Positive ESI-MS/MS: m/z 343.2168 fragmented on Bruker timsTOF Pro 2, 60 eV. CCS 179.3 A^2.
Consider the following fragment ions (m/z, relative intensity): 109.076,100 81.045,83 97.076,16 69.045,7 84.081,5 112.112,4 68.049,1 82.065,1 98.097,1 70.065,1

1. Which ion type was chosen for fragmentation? [M+H]+
2. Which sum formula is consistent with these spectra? C16H30N4O2S
3. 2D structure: CCC1CN(S(=O)(=O)C(C)C)CCC1NCc1nccn1CC
